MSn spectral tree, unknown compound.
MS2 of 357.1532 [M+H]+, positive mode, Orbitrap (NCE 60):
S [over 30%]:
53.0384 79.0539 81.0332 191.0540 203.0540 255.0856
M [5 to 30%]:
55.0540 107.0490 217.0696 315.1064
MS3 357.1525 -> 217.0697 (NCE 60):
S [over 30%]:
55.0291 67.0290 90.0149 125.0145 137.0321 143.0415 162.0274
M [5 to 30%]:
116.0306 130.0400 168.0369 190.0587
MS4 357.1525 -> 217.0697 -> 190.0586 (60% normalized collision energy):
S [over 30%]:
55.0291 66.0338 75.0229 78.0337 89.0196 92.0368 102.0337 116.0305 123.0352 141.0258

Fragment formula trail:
C16H20F3N4O2+ -(C8H12O2)-> C8H8F3N4+ -(CHN)-> C7H7F3N3+
Suggest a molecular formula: C16H19F3N4O2. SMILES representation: CC1CCN1c1nc(N2CC3C(CC(=O)O)C3C2)cc(C(F)(F)F)n1. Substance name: Ketohexokinase inhibitor 1.
